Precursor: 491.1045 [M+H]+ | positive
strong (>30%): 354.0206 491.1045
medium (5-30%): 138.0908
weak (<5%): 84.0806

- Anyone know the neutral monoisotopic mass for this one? 490.0975
- Formulas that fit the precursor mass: C23H21Cl2FN4O3 (-0.5 ppm), C16H20ClF5N6O2S (-1.0 ppm), C13H15F5N8O7 (-2.4 ppm); 255 CHNOPSFCl formulas within 5 ppm
- Best-fit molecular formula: C23H21Cl2FN4O3
- Major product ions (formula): 354.0206 C15H11Cl2FN3O2+, 138.0908 C8H12NO+
- Into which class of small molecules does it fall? Benzodiazines
- Functional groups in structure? amide, methoxy, aniline nitrogen, benzene ring, piperidine, pyrimidine, aryl fluoride
- Candidate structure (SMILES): C=CC(=O)N1CCC(Oc2cc3c(Nc4ccc(Cl)c(Cl)c4F)ncnc3cc2OC)CC1
- Library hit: Poziotinib
- MS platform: Orbitrap ID-X
- Which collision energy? 20% (normalized)
